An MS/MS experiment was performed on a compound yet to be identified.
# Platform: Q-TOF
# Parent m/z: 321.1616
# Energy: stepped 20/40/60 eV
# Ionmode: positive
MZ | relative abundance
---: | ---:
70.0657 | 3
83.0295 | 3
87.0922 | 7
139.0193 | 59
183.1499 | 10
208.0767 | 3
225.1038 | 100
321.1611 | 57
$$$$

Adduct [M+H]+ -> M = 321.1616 - 1.0073 = 320.1543 Da
10 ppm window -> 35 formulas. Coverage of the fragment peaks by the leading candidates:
C10H21FN8OS +0.1 ppm, 100%
C17H21FN2O3 +2.2 ppm, 100%
C10H18F2N8O2 +7.0 ppm, 100%
Both C17H21FN2O3 and C10H18F2N8O2 account for the product ions equally. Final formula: C17H21FN2O3 (+2.2 ppm, RDBE 8).
Fragment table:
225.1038 C11H14FN2O2+, loss of C6H8O
208.0767 C11H11FNO2+, loss of C6H11NO
183.1499 C10H19N2O+, loss of C7H3FO2
139.0193 C7H4FO2+, loss of C10H18N2O
87.0922 C4H11N2+, loss of C13H11FO3
83.0295 C5H4F+, loss of C12H18N2O3
Record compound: N-(1-cyclopentanecarbonylpyrrolidin-3-yl)-2-fluoro-4-hydroxybenzamide [C17H21FN2O3] O=C(NC1CCN(C(=O)C2CCCC2)C1)c1ccc(O)cc1F
